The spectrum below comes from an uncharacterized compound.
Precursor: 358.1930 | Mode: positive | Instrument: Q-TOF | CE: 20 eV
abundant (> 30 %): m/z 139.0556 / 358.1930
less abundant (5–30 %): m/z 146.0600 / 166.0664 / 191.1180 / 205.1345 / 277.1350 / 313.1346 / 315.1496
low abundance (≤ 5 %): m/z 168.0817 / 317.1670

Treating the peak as [M+H]+ leaves a neutral of 358.1930 - 1.0073 = 357.1857 Da.
Accurate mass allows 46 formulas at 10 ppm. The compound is C20H24FN3O2 (+1.3 ppm, 10 rings plus double bonds).
Fragment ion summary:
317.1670 C18H22FN2O2+, loss of C2H3N
315.1496 C18H20FN2O2+, loss of C2H5N
313.1346 C18H18FN2O2+, loss of dimethylamine or ethylamine (C2H7N)
277.1350 C15H18FN2O2+, loss of C5H7N
191.1180 C11H15N2O+, loss of C9H10FNO
168.0817 C9H11FNO+, loss of C11H14N2O
166.0664 C9H9FNO+, loss of C11H16N2O
146.0600 C9H8NO+, loss of C11H17FN2O
139.0556 C8H8FO+, loss of C12H17N3O
Suggested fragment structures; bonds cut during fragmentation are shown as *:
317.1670 *C(=O)CC(CNCc1cccc(OC)c1F)C(*)c1cccnc1
315.1496 *C(=O)CC(CNCc1cccc(OC)c1F)C(*)c1cccnc1
313.1346 *C(=O)CC(CNCc1cccc(OC)c1F)C(*)c1cccnc1
277.1350 *C1C(CNCc2cccc(OC)c2F)CC(=O)N1CC
Solution: (4S,5R)-1-ethyl-4-({[(2-fluoro-3-methoxyphenyl)methyl]amino}methyl)-5-(pyridin-3-yl)pyrrolidin-2-one (C20H24FN3O2), SMILES CCN1C(=O)CC(CNCc2cccc(OC)c2F)C1c1cccnc1.
